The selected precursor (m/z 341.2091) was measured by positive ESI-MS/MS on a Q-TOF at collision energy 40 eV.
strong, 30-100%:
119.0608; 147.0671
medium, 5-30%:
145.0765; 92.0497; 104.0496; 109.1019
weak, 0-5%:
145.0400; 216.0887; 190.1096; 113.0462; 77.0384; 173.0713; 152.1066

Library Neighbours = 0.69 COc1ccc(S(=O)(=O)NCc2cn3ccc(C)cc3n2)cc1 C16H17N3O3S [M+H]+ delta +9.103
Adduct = [M+H]+
Candidate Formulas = C18H24N6O (+2.0 ppm), C18H32N2S2 (+3.3 ppm), C10H28N8O3S (+3.9 ppm), C17H28N2O5 (+5.9 ppm), C20H33ClS (+7.9 ppm); 34 CHNOPSFCl formulas within 10 ppm
Formula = C18H24N6O
Fragments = 147.0671 C7H7N4+; 119.0608 C7H7N2+; 92.0497 C6H6N+
Smiles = CC(NC(=O)NCCC1=CCCCC1)c1nnnn1-c1ccccc1
